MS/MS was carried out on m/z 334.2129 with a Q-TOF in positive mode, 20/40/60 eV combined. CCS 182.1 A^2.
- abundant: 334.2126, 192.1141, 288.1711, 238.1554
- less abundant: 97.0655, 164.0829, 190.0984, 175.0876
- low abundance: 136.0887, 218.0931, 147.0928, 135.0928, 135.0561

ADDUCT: [M+H]+
NEUTRAL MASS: 333.2052
PRECURSOR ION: C18H28N3O3+
NEUTRAL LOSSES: C2H6O (ethanol) to 288.1711
FORMULA: C18H27N3O3
RDBE: 7
GROUPS: ester, amide, piperidine, imidazole
SMILES: CCOC(=O)c1[nH]c(C2CCN(C(=O)C3CC3(C)C)CC2)nc1C
NAME: ethyl 2-{1-[(1S)-2,2-dimethylcyclopropanecarbonyl]piperidin-4-yl}-4-methyl-1H-imidazole-5-carboxylate
